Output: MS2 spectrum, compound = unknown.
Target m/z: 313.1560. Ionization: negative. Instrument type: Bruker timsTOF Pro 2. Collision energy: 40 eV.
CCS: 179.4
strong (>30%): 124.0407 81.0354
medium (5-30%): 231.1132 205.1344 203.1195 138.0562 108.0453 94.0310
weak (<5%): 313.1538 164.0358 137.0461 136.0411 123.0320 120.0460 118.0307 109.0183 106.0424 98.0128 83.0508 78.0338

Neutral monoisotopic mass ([M-H]-): 313.1560 + 1.0073 = 314.1633 Da
At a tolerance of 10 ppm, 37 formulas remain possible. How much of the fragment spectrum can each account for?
C18H22N2O3 +0.7 ppm, 99%
C13H23ClN6O +3.5 ppm, 100%
C12H23N6O2P +4.0 ppm, 100%
C11H19FN8O2 +5.7 ppm, 100%
Rather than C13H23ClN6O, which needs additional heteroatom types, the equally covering C18H22N2O3 is selected (+0.7 ppm, RDBE 9).
Annotated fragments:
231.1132 C13H15N2O2-, loss of C5H6O
205.1344 C12H17N2O-, loss of C6H4O2
124.0407 C6H6NO2-, loss of C12H15NO
108.0453 C6H6NO-, loss of C12H15NO2
81.0354 C5H5O-, loss of C13H16N2O2
Everything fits CCCC(NC(=O)CNC(=O)c1ccoc1C)c1ccccc1, a C18H22N2O3 molecule.
Exact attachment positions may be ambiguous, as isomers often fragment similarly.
